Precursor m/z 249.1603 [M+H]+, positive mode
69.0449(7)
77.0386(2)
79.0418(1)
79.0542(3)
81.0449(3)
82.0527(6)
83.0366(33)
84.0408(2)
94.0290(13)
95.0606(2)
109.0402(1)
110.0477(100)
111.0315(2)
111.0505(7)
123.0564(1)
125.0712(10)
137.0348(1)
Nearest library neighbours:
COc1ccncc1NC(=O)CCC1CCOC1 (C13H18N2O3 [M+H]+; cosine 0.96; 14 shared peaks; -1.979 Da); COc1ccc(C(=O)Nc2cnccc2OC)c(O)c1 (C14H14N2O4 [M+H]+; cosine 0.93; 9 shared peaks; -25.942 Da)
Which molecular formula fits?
C14H20N2O2
Ion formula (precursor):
C14H21N2O2+
Which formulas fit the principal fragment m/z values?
125.0712 C6H9N2O+, 110.0477 C5H6N2O+, 94.0290 C5H4NO+, 83.0366 C4H5NO+, 82.0527 C4H6N2+
Proposed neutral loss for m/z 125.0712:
C8H12O
What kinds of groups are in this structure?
amide, methoxy, pyridine
Give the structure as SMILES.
COc1ccncc1NC(=O)CCC1CCCC1
MS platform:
Bruker timsTOF Pro 2
Which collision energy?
60 eV
CCS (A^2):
166.7
